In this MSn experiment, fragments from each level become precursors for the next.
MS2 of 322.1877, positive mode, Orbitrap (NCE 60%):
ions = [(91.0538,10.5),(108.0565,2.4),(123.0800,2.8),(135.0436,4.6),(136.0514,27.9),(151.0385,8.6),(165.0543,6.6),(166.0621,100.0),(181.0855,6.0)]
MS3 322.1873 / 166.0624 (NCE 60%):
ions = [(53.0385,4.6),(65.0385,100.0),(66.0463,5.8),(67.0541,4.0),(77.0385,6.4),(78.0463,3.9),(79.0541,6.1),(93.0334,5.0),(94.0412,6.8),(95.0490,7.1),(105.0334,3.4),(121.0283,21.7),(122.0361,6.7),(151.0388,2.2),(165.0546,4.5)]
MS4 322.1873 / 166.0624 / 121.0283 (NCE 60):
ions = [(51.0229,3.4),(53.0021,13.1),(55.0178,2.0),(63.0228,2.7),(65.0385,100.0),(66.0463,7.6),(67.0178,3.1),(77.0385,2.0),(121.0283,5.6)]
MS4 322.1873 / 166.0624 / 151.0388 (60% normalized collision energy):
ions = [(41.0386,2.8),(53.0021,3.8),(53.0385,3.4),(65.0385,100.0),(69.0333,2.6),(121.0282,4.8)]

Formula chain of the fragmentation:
C15H24N5O3+, minus C6H14N5 gives C9H10O3+, minus C2H5O gives C7H5O2+
C15H24N5O3+, minus C6H14N5 gives C9H10O3+, minus CH3 gives C8H7O3+
adduct	[M+H]+
formula	C15H23N5O3
smiles	CCCCn1nnnc1NCc1ccc(OC)c(OC)c1OC
